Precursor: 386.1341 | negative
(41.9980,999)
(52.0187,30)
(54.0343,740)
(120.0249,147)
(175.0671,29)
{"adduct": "[M-H]-", "formula": "C20H22FN3O2S", "groups": "amide; alcohol; benzene ring; thiophene; pyrazole; aryl fluoride", "smiles": "Cn1nc(-c2ccc(F)cc2)cc1C(=O)NCCC(CCO)c1cccs1", "instrument": "Orbitrap ID-X", "collision_energy": "NCE 60%"}
